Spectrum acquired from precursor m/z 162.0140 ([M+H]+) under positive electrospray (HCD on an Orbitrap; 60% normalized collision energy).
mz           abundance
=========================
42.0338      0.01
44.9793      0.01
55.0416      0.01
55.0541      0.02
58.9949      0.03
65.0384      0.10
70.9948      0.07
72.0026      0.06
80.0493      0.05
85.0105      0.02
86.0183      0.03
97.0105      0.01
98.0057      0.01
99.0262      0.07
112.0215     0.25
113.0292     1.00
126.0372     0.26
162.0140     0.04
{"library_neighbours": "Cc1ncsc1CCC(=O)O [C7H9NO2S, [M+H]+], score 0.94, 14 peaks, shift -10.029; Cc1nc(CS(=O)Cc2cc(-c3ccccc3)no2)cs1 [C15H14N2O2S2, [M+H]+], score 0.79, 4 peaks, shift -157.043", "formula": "C6H8ClNS", "precursor_ion": "C6H9ClNS+", "fragments": "126.0372 C6H8NS+; 113.0292 C5H7NS+; 112.0215 C5H6NS+", "class": "Organoheterocyclic compounds > Azoles > Thiazoles", "name": "Clomethiazole", "smiles": "Cc1ncsc1CCCl"}
